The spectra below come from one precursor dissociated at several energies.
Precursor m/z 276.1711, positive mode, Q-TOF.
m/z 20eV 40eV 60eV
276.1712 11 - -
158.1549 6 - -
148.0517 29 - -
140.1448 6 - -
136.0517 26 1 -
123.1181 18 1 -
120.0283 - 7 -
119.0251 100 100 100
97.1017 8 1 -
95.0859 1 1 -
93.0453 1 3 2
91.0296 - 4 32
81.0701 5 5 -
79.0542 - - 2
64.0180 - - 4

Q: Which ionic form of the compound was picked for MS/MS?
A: [M+H]+
Q: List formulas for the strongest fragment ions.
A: 148.0517 C7H6N3O+, 136.0517 C6H6N3O+, 123.1181 C9H15+, 119.0251 C6H3N2O+, 91.0296 C5H3N2+
Q: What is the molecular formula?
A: C15H21N3O2
Q: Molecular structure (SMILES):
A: CC(C)(C)C1OCCC1CNC(=O)c1c[nH]c(C#N)c1
